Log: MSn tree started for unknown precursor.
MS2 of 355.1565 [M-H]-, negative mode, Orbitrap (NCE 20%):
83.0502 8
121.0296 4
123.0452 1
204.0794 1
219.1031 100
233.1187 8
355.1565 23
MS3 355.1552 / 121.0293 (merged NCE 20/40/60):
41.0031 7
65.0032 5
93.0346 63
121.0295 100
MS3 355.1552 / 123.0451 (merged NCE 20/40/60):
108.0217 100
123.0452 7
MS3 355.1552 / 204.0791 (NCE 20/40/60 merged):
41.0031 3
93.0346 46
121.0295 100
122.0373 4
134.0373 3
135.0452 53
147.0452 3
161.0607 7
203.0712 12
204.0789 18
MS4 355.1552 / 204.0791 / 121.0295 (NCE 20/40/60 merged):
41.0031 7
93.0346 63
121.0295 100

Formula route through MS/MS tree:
C21H23O5-, minus C14H18O3 gives C7H5O2-
C21H23O5-, minus C14H16O3 gives C7H7O2-
C21H23O5-, minus C9H11O2 gives C12H12O3-, minus C5H7O gives C7H5O2-
Q: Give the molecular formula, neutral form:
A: C21H24O5
Q: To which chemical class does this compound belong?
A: Phenylpropanoids and polyketides / Diarylheptanoids
Q: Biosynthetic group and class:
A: Shikimates and Phenylpropanoids / Diarylheptanoids
Q: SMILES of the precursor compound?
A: COc1cc(CCC=CC(=O)CCc2ccc(O)c(OC)c2)ccc1O
Q: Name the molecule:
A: Gingerenone A
Q: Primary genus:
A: Zingiber
